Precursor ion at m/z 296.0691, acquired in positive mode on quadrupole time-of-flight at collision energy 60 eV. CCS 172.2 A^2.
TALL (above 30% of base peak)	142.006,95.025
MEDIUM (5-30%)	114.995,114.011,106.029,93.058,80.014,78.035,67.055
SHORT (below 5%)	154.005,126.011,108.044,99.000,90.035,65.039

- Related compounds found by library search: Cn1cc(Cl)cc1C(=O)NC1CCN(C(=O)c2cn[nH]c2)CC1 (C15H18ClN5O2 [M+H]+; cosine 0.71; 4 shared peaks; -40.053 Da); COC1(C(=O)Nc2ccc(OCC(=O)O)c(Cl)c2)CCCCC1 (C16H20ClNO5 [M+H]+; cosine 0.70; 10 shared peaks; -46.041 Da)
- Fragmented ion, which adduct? [M+H]+
- Neutral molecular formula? C14H14ClNO4
- Annotated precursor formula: C14H15ClNO4+
- Contained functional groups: carboxylic acid, amide, benzene ring, aryl chloride
- In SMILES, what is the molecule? O=C(O)COc1ccc(NC(=O)C2CC=CC2)cc1Cl
- So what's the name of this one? 2-[2-chloro-4-(cyclopent-3-ene-1-amido)phenoxy]acetic acid
